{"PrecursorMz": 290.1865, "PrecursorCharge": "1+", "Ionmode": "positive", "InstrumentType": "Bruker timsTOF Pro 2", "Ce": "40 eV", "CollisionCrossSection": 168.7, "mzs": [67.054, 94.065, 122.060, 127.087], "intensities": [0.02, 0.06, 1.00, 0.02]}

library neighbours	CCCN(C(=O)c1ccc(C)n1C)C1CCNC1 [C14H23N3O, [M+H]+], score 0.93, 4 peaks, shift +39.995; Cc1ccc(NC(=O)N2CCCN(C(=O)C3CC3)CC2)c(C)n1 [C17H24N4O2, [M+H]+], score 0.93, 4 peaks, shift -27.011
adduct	[M+H]+
candidate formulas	C16H23N3O2 (+0.7 ppm), C9H23N9S (-1.7 ppm), C11H23F4N3O (+5.2 ppm), C15H28ClNO2 (-5.6 ppm), C14H22F3N3 (+9.1 ppm); 10 CHNOPSFCl formulas within 10 ppm
formula	C16H23N3O2
precursor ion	C16H24N3O2+
fragments	122.060 C7H8NO+; 94.065 C6H8N+
rdbe	7
smiles	c1cc(C(=O)N2CCC(NC(=O)C3CC3)CC2)n(C)c1C
name	N-[1-(1,5-dimethyl-1H-pyrrole-2-carbonyl)piperidin-4-yl]cyclopropanecarboxamide
